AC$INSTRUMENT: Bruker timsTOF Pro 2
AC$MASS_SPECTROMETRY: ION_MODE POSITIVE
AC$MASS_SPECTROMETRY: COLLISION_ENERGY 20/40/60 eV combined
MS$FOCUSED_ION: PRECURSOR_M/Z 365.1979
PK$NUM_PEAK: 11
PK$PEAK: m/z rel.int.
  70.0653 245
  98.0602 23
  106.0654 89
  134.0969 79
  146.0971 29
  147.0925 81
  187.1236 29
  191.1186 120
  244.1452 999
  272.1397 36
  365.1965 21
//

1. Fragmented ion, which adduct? [M+H]+
2. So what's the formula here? C21H24N4O2
3. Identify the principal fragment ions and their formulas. 244.1452 C14H18N3O+; 191.1186 C11H15N2O+; 70.0653 C4H8N+
4. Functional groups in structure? amide; secondary amine; benzene ring
5. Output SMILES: CCc1ccc(-c2noc(CNC(C)(C)C(=O)Nc3ccccc3)n2)cc1
6. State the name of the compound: 2-({[3-(4-ethylphenyl)-1,2,4-oxadiazol-5-yl]methyl}amino)-2-methyl-N-phenylpropanamide
